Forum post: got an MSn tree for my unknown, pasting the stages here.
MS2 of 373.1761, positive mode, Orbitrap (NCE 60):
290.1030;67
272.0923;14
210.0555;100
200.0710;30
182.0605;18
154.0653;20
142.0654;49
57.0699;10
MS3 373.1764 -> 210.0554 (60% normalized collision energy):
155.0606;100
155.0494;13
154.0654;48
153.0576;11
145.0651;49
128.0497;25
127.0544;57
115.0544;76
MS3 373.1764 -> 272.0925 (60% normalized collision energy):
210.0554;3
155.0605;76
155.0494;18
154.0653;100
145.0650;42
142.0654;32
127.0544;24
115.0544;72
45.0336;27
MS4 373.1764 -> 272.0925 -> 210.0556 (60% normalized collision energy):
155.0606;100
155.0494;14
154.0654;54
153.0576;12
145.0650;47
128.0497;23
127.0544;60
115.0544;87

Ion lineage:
C20H25N2O5+ -(C7H17NO3)-> C13H8NO2+
C20H25N2O5+ -(C5H11NO)-> C15H14NO4+ -(C2H6O2)-> C13H8NO2+
adduct	[M+H]+
formula	C20H24N2O5
class	Pyridines and derivatives / Pyridinecarboxylic acids and derivatives
smiles	CC(C)CC(=O)NCCn1cc(C(=O)O)c(=O)cc1C(O)c1ccccc1
